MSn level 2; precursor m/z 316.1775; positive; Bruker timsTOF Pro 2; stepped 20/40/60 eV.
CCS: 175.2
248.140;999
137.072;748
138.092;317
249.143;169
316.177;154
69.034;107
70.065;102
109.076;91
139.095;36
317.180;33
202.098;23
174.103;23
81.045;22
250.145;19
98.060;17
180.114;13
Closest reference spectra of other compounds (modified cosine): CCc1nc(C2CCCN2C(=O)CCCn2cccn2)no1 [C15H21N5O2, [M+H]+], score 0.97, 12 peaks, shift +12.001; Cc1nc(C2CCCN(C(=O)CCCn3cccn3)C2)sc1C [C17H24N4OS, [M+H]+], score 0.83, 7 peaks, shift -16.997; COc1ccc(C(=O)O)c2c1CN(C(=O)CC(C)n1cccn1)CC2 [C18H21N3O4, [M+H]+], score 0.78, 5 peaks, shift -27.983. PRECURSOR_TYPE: [M+H]+. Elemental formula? C16H21N5O2. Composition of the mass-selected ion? C16H22N5O2+. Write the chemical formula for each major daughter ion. 248.140 C13H18N3O2+, 138.092 C8H12NO+, 137.072 C7H9N2O+, 109.076 C6H9N2+, 70.065 C4H8N+, 69.034 C4H5O+. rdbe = 9. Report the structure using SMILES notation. O=C(CCCn1cccn1)N1CCCC1c1noc(C2CC2)n1.
